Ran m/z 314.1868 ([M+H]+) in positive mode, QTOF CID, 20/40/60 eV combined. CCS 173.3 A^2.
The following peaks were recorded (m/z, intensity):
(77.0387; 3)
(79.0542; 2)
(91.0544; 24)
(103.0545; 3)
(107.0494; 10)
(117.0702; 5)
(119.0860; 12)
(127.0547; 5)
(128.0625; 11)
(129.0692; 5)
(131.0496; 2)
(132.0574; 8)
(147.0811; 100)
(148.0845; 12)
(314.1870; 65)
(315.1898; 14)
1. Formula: C18H23N3O2
2. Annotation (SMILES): C1Cc2cc(CCN3CCC(c4noc(C)n4)CC3)ccc2O1
3. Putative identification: 1-[2-(2,3-dihydro-1-benzofuran-5-yl)ethyl]-4-(5-methyl-1,2,4-oxadiazol-3-yl)piperidine
